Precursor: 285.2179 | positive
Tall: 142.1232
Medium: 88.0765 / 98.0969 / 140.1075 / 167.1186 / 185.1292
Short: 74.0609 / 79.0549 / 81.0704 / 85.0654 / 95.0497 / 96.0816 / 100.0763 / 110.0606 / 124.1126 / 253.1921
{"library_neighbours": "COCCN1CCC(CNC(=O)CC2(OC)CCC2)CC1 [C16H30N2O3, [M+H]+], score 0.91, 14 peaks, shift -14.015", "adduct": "[M+H]+", "formula": "C15H28N2O3", "neutral_losses": "CH4O (methanol) to 253.1921", "groups": "amide, alcohol, methoxy, tertiary amine, piperidine", "smiles": "COC1(CC(=O)NCC2CCN(CCO)CC2)CCC1", "name": "N-{[1-(2-hydroxyethyl)piperidin-4-yl]methyl}-2-(1-methoxycyclobutyl)acetamide", "instrument": "Bruker timsTOF Pro 2", "collision_energy": "40 eV", "ccs": "167.8"}
